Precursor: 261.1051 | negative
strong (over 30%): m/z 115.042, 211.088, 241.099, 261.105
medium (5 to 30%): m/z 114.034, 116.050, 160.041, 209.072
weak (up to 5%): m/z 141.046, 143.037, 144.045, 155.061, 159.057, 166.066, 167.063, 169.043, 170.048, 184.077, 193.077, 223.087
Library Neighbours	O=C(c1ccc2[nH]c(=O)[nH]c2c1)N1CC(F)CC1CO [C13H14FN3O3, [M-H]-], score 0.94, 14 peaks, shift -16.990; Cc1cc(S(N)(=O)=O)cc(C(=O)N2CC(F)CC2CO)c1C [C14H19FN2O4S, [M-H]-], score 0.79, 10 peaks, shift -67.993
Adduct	[M-H]-
Neutral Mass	262.1118
Formula	C14H15FN2O2
Fragments	241.099 C14H13N2O2-, 211.088 C13H11N2O-, 209.072 C13H9N2O-, 170.048 C10H6N2O-, 141.046 C9H5N2-, 116.050 C8H6N-, 115.042 C8H5N-, 114.034 C8H4N-
Neutral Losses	FH (hydrogen fluoride) to 241.099
Smiles	O=C(c1ccc2cc[nH]c2c1)N1CC(F)CC1CO
Instrument	Bruker timsTOF Pro 2
Collision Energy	stepped 20/40/60 eV
Ccs	160.8
